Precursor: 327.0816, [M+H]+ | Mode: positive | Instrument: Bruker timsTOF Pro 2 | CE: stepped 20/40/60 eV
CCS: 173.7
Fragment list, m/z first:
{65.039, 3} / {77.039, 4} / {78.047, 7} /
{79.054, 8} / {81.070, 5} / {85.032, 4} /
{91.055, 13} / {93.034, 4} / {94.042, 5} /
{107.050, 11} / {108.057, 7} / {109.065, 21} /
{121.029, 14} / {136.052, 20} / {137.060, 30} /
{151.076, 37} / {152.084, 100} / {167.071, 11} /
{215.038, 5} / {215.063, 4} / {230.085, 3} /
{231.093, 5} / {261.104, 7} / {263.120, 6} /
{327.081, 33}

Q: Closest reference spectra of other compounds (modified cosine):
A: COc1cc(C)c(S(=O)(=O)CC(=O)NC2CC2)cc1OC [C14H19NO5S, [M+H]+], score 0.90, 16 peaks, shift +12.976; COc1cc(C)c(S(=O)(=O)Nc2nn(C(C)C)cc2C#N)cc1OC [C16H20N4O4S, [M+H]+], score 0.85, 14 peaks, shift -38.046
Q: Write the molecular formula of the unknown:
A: C14H15FN2O4S
Q: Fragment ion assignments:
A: 215.038 C9H11O4S+, 137.060 C8H9O2+, 136.052 C8H8O2+, 109.065 C7H9O+, 108.057 C7H8O+, 107.050 C7H7O+, 91.055 C7H7+, 77.039 C6H5+
Q: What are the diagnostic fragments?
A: 77.039 = phenyl
Q: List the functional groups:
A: methoxy, sulfonamide, benzene ring, pyridine, aryl fluoride
Q: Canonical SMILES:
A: COc1cc(C)c(S(=O)(=O)Nc2ccc(F)cn2)cc1OC
Q: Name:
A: N-(5-fluoropyridin-2-yl)-4,5-dimethoxy-2-methylbenzene-1-sulfonamide
